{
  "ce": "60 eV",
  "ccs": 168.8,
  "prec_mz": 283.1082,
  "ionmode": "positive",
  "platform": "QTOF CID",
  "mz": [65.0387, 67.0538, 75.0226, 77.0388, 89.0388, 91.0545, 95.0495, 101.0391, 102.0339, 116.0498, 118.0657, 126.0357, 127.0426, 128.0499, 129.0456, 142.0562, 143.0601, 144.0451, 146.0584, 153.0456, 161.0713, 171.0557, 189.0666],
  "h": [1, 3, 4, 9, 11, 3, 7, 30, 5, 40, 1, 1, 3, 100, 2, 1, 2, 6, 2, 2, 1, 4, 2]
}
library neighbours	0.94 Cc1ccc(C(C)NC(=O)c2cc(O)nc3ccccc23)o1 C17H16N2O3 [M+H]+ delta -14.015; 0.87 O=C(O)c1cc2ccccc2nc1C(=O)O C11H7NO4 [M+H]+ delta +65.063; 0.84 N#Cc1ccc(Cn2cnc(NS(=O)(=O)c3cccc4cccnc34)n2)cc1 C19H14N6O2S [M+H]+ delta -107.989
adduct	[M+H]+
formula	C16H14N2O3
smiles	CC(NC(=O)c1cc(O)nc2ccccc12)c1ccco1
